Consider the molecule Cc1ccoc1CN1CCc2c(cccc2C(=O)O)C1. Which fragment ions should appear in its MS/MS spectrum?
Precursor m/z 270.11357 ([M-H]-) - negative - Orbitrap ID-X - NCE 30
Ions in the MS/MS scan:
strong (>30%): 93.03394 [C6H5O-] 130.06543 [C9H8N-]
medium (5-30%): 132.08125 [C9H10N-] 270.11270 [C16H16NO3-]
